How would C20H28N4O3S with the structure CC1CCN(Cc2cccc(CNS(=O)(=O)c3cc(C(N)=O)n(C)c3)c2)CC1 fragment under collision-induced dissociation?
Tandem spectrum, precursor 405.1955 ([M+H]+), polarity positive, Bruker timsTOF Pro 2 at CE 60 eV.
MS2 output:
91.0540 | 321 [C7H7+] / 105.0701 | 727 [C8H9+] / 118.0656 | 597 [C8H8N+] / 120.0811 | 1000 [C8H10N+] / 156.0811 | 237 [C11H10N+] / 167.0732 | 334 / 168.0808 | 327 / 182.0915 | 346.
CCS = 192.4
